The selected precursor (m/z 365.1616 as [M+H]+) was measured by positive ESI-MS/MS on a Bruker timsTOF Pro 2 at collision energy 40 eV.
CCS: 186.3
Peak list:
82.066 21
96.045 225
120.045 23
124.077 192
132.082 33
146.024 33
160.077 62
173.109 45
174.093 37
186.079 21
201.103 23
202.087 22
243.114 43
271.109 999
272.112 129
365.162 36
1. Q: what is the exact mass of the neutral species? 364.1535
2. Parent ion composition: C20H21N4O3+
3. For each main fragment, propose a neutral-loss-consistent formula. 271.109 C15H15N2O3+; 243.114 C14H15N2O2+; 160.077 C10H10NO+; 124.077 C7H10NO+; 96.045 C5H6NO+
4. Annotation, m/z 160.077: C10H10NO+
5. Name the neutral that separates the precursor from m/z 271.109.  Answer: C5H6N2
6. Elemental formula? C20H20N4O3
7. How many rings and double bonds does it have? 13
8. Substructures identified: amide; benzene ring; pyridine
9. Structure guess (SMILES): Cc1noc(C)c1C(C)C(=O)Nc1cccc(C(=O)Nc2ccccn2)c1
